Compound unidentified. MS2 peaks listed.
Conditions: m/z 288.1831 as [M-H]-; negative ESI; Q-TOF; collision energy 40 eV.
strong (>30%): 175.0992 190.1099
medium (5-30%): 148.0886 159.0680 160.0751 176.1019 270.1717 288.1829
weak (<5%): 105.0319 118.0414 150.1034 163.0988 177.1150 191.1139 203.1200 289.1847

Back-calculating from [M-H]-, 288.1831 + 1.0073 yields a neutral mass of 289.1904 Da.
Got 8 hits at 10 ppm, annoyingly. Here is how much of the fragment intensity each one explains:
C15H23N5O +0.4 ppm, 94%
C14H27NO5 +5.0 ppm, 77%
C13H28N3O2P -5.3 ppm, 78%
C14H28ClN3O -5.9 ppm, 76%
Best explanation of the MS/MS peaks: C15H23N5O (+0.4 ppm, RDBE 7).
Formulas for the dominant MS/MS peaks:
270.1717 C15H20N5-, loss of water (H2O)
190.1099 C9H12N5-, loss of C6H10O
175.0992 C9H11N4-, loss of C6H11NO
163.0988 C8H11N4-, loss of C7H11NO
159.0680 C8H7N4-, loss of C7H15NO
Hence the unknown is CC(C)(C)c1nnc2ccc(NCC3CCC(O)C3)nn12, corresponding to C15H23N5O.
